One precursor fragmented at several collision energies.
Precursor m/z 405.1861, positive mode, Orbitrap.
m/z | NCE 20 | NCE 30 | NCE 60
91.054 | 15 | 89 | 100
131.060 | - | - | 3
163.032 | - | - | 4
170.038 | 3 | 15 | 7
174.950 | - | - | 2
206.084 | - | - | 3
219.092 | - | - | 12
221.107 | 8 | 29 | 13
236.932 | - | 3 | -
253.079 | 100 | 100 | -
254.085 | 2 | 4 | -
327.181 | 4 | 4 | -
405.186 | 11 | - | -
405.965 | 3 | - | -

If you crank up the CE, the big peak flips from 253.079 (C15H13N2S+) to 91.054 (C7H7+).
By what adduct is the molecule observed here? [M+H]+. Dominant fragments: 253.079 C15H13N2S+, 221.107 C15H13N2+, 219.092 C15H11N2+, 91.054 C7H7+. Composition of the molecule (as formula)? C22H24N6S. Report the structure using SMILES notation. C1CCCC(n2nnnc2SCc2nc3ccccc3n2Cc2ccccc2)C1.
